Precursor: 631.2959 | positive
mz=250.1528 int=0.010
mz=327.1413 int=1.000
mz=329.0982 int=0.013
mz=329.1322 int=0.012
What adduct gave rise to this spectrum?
[2M+Na]+
Top-ranked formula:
C15H20N4O3
Sum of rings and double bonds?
8
Instrument:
Bruker timsTOF Pro 2
Collision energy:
20 eV
CCS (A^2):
238.3
